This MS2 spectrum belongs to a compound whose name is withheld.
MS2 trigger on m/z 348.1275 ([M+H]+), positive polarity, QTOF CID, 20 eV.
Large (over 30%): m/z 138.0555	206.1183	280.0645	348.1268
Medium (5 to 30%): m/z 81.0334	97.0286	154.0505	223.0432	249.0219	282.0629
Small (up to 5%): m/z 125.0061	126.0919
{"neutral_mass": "347.1191", "fragments": "280.0645 C13H14NO4S+; 206.1183 C12H16NO2+; 138.0555 C7H8NO2+", "formula": "C18H21NO4S", "rdbe": "9", "smiles": "CN(C(=O)c1occc1CS(=O)(=O)c1ccccc1)C1CCCC1"}
